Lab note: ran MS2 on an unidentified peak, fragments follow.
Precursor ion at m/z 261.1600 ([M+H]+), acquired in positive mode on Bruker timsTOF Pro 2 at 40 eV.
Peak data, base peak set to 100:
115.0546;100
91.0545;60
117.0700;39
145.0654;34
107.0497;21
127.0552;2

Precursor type [M+H]+; M(neutral) = 261.1600 - 1.0073 = 260.1527 Da.
For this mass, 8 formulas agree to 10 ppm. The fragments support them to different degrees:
C15H20N2O2 +0.9 ppm, 100%
C8H20N8S -1.7 ppm, 23%
C10H21ClN6 +4.2 ppm, 22%
C8H17FN8O +6.9 ppm, 99%
Tie-break: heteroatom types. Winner C15H20N2O2 (+0.9 ppm, RDBE 7); runner-up C8H17FN8O needs more element kinds.
My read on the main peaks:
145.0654 C10H9O+, loss of C5H12N2O
117.0700 C9H9+, loss of C6H12N2O2
115.0546 C9H7+, loss of C6H14N2O2
107.0497 C7H7O+, loss of C8H14N2O; hydroxybenzyl
91.0545 C7H7+, loss of C8H14N2O2; benzyl/tropylium
These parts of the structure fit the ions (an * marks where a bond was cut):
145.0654 *Cc1ccc(OCC#C)cc1
91.0545 *Cc1ccc(*)cc1
Solution: N-methyl-3-({[4-(prop-2-yn-1-yloxy)phenyl]methyl}amino)butanamide (C15H20N2O2), SMILES C#CCOc1ccc(CNC(C)CC(=O)NC)cc1.
